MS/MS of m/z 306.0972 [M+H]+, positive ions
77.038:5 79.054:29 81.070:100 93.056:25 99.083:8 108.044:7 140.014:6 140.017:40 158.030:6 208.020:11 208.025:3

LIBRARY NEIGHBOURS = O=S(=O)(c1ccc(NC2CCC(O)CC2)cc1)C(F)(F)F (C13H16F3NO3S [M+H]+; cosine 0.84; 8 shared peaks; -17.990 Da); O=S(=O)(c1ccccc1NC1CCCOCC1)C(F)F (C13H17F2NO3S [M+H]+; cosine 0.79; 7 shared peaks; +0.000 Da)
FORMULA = C13H17F2NO3S
FRAGMENTS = 208.025 C7H8F2NO2S+; 81.070 C6H9+; 79.054 C6H7+; 77.038 C6H5+
SMILES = O=S(=O)(c1ccc(NC2CCC(O)CC2)cc1)C(F)F
INSTRUMENT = Bruker timsTOF Pro 2
COLLISION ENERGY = 40 eV
CCS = 173.3
